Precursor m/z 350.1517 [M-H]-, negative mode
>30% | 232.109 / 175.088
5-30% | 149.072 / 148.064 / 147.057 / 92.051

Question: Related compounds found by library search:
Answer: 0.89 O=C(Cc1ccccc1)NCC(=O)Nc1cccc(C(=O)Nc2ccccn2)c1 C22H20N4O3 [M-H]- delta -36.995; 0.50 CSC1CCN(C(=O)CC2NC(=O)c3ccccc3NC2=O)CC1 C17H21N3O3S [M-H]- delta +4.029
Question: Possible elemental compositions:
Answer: C13H26F4NO3P (+0.9 ppm), C20H21N3O3 (+2.0 ppm), C12H22F5N3O3 (+2.4 ppm), C8H21F4N9S (+3.7 ppm), C10H25N9OS2 (-9.6 ppm); 51 CHNOPSFCl formulas within 10 ppm
Question: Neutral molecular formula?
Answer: C20H21N3O3
Question: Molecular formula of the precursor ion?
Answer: C20H20N3O3-
Question: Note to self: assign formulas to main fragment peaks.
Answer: 232.109 C12H14N3O2-; 175.088 C10H11N2O-; 149.072 C8H9N2O-; 148.064 C8H8N2O-; 92.051 C6H6N-
Question: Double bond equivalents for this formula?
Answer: 12
Question: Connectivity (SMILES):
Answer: c1cccc(CC(=O)NCC(=O)Nc2ccc(C(=O)NC3CC3)cc2)c1
Question: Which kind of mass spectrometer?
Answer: Bruker timsTOF Pro 2
Question: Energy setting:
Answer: 40 eV
Question: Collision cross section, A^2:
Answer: 200.0
